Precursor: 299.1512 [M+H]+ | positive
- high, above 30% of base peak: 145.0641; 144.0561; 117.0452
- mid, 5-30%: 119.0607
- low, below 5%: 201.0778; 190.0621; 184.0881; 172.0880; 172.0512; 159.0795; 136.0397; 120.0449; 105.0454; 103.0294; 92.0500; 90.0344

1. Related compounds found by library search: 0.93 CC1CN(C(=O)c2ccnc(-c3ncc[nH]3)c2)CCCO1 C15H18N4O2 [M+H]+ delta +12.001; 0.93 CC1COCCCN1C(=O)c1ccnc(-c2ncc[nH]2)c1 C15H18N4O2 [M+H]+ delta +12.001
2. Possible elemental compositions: C16H18N4O2 (+3.2 ppm), C12H26O6S (-3.6 ppm), C8H23ClN8S (-5.3 ppm); 29 CHNOPSFCl formulas within 10 ppm
3. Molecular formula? C16H18N4O2
4. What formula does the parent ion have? C16H19N4O2+
5. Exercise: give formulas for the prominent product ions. 144.0561 C8H6N3+, 119.0607 C7H7N2+, 117.0452 C7H5N2+, 92.0500 C6H6N+
6. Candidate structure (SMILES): O=C(c1ccnc(-c2ncc[nH]2)c1)N1CCOC(C2CC2)C1
7. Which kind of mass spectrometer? Bruker timsTOF Pro 2
8. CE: 60 eV
9. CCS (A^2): 179.9
